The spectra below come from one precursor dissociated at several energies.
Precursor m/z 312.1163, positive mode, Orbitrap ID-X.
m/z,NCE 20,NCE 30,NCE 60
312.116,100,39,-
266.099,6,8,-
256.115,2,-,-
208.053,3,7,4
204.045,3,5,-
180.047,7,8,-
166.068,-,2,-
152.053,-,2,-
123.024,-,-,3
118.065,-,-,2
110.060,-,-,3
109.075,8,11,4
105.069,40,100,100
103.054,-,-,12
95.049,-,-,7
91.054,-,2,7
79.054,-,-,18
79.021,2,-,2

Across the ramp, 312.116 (C17H18N3OS+) is the base peak at the low end and 105.069 (C8H9+) at the high end.
- Note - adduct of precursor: [M+H]+
- Which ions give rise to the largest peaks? 105.069 C8H9+, 103.054 C8H7+, 79.054 C6H7+
- Predicted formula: C17H17N3OS
- Annotation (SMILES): O=c1c2c3c(sc2nnn1CCc1ccccc1)CCCC3
- Identify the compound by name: 3-(2-phenylethyl)-5,6,7,8-tetrahydro[1]benzothieno[2,3-d][1,2,3]triazin-4(3H)-one
